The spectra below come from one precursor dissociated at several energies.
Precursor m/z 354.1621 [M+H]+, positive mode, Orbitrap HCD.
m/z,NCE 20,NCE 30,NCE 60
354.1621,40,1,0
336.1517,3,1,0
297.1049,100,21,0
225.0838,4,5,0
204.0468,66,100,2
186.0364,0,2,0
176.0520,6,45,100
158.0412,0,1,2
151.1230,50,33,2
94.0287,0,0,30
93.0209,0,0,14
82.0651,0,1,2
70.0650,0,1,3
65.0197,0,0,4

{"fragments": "297.1049 C14H15F2N2O3+; 151.1230 C9H15N2+; 94.0287 C5H4NO+; 93.0209 C5H3NO+", "formula": "C17H21F2N3O3", "smiles": "O=C(NC1CC1)C1CCCN(C(=O)c2cccc(OCC(F)F)n2)C1"}
